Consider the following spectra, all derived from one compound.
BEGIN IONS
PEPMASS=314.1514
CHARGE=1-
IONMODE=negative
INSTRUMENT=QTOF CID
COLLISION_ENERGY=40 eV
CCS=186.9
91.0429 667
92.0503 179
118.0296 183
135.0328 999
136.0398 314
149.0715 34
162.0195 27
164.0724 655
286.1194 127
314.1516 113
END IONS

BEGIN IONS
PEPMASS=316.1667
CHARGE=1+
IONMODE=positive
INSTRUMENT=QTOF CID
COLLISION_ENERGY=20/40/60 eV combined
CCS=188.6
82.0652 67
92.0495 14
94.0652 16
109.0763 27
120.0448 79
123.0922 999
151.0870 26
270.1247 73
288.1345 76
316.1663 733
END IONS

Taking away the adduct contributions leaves 315.1587 from 314.1514 as [M-H]-, 315.1594 from 316.1667 as [M+H]+.
{"formula": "C17H21N3O3", "fragments": "from the [M+H]+ precursor, 288.1345 C15H18N3O3+, 270.1247 C15H16N3O2+, 123.0922 C7H11N2+, 120.0448 C7H6NO+", "smiles": "CCOC(=O)c1ccc(NC(=O)Cc2c(C)nn(C)c2C)cc1"}
